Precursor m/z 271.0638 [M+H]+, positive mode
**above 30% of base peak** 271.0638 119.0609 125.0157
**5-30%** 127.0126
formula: C15H11ClN2O
fragments: 125.0157 C7H6Cl+, 119.0609 C7H7N2+
smiles: N#Cc1ccc(NC(=O)Cc2ccc(Cl)cc2)cc1
instrument: Bruker timsTOF Pro 2
collision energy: 20 eV
ccs: 168.8
